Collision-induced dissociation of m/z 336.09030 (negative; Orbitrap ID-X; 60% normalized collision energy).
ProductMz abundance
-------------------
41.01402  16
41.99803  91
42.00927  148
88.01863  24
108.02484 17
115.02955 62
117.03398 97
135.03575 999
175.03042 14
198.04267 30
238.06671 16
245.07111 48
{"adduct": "[M-H]-", "neutral_mass": "337.0975", "candidate_formulas": "C17H12FN5O2 (+0.2 ppm), C10H20N5O4PS (+0.6 ppm), C17H20FNOS2 (+1.6 ppm); 36 CHNOPSFCl formulas within 5 ppm", "formula": "C17H12FN5O2", "fragments": "198.04267 C9H4N5O-; 117.03398 C8H5O-; 41.99803 CNO-", "smiles": "O=C(NCc1nnnn1-c1ccc(F)cc1)c1cc2ccccc2o1"}
